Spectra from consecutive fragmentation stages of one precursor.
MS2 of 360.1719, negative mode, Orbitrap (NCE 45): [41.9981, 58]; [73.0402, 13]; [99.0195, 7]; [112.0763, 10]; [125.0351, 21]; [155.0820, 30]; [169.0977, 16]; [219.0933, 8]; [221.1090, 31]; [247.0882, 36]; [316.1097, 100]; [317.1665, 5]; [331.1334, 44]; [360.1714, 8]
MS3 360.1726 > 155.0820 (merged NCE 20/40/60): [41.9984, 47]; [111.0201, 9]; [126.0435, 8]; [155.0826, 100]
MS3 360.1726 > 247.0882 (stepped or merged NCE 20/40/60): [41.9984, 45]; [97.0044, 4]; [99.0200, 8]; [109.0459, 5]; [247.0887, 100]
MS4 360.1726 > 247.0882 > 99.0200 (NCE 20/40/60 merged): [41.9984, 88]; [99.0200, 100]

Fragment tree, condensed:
C19H23FN3O3- -(C12H12FNO)-> C7H11N2O2-
adduct	[M-H]-
formula	C19H24FN3O3
smiles	CCC1(CC)NC(=O)N(CC(=O)NC2CCCc3ccc(F)cc32)C1=O
